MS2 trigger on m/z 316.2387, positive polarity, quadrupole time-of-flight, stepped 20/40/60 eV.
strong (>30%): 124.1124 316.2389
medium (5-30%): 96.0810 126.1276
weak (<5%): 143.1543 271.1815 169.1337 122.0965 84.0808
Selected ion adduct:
[M+H]+
What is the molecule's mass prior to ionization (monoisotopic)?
315.2311
Elemental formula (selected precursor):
C19H30N3O+
Can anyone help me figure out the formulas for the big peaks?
126.1276 C8H16N+; 124.1124 C8H14N+; 96.0810 C6H10N+
What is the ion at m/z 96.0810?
C6H10N+
m/z 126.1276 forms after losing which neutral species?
C11H14N2O
Based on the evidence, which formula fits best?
C19H29N3O
Count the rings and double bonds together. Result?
7
Does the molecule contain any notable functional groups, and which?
amide, tertiary amine, benzene ring, piperidine, pyrrolidine
Can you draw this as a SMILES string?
CN(C)CCc1ccc(NC(=O)C2CCCC3CCCN32)cc1
Name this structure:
N-{4-[2-(dimethylamino)ethyl]phenyl}-octahydroindolizine-5-carboxamide
